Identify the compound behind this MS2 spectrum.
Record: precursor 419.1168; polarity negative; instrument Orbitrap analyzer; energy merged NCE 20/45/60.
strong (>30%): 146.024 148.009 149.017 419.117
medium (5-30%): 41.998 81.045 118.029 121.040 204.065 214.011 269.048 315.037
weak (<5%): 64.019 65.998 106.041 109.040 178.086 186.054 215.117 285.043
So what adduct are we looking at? [M+Cl]-. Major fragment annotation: 41.998 CNO-. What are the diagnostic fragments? 41.998 = cyanate. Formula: C24H20N2O3. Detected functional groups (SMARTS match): amide; benzene ring. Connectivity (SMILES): c1ccccc1-c1ccc(N=c2oc3c(OCC)cccc3cc2C(N)=O)cc1.
